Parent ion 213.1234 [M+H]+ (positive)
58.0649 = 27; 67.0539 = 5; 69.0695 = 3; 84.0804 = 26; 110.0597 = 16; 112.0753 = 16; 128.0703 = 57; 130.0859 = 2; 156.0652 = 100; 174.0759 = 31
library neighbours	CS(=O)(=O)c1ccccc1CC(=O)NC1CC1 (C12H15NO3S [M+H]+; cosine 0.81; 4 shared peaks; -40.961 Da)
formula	C10H16N2O3
fragments	156.0652 C7H10NO3+, 128.0703 C6H10NO2+, 112.0753 C6H10NO+, 84.0804 C5H10N+, 58.0649 C3H8N+
diagnostic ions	84.0804 = tetrahydropyridinium (piperidine type)
smiles	O=C(O)C1CCN(C(=O)NC2CC2)CC1
instrument	Orbitrap ID-X
collision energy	NCE 20
